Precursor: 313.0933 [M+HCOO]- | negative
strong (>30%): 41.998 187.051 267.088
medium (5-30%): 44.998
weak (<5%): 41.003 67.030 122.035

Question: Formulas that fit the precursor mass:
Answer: C14H12N4O2 (-3.5 ppm), C6H14ClFN8O (-4.5 ppm), C8H17ClN4O4 (+4.7 ppm); 11 CHNOPSFCl formulas within 5 ppm
Question: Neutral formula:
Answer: C14H12N4O2
Question: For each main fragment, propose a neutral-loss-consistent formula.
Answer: 267.088 C14H11N4O2-, 187.051 C10H7N2O2-, 122.035 C5H4N3O-, 41.998 CNO-
Question: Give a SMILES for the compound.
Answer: O=C(NCc1cnc[nH]1)c1cc(-c2ccccc2)no1
Question: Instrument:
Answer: Orbitrap ID-X
Question: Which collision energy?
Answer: NCE 15/20/60 merged
